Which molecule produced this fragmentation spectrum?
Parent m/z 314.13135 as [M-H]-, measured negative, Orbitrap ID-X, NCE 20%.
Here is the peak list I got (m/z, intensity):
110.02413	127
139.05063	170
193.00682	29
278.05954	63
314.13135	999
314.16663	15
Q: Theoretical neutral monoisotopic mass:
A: 315.1394
Q: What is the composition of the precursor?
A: C14H18F2N3O3-
Q: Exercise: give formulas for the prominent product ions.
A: 139.05063 C6H7N2O2-; 110.02413 C5H4NO2-
Q: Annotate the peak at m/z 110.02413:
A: C5H4NO2-
Q: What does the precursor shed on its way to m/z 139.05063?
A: C8H11F2NO
Q: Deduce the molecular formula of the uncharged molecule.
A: C14H19F2N3O3
Q: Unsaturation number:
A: 6
Q: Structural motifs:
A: imide; urea; pyrrolidine
Q: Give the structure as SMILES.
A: O=C1NC(=O)C2CN(C(=O)NCC3CCCCC3(F)F)CC12
